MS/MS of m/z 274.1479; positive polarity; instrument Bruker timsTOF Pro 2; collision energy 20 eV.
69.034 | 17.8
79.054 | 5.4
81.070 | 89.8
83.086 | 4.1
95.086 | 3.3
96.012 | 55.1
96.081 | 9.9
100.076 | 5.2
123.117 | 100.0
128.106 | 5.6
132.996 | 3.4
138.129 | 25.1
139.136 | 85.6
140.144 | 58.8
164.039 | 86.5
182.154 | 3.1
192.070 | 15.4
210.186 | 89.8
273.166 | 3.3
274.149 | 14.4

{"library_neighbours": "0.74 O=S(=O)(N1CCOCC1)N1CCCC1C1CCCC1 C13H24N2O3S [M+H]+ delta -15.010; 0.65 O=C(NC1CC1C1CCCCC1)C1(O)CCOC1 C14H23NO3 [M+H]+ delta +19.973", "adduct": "[M+H]+", "neutral_mass": "273.1399", "formula": "C13H23NO3S", "precursor_ion": "C13H24NO3S+", "fragments": "164.039 C5H10NO3S+, 140.144 C9H18N+, 139.136 C9H17N+, 123.117 C9H15+, 81.070 C6H9+", "groups": "sulfonamide", "smiles": "C1CCCCC1C1CC1NS(=O)(=O)C1CCOC1"}
